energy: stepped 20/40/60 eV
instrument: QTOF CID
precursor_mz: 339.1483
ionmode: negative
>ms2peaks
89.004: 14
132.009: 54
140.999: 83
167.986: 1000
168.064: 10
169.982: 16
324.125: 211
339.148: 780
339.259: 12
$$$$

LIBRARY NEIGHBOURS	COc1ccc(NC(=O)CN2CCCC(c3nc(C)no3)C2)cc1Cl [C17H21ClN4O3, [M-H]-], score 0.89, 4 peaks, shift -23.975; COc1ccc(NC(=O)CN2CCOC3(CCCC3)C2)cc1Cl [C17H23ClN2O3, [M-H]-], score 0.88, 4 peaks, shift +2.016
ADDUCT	[M-H]-
FORMULA	C17H25ClN2O3
RDBE	6
SMILES	COc1ccc(NC(=O)C(NC2CCOCC2)C(C)C)cc1Cl
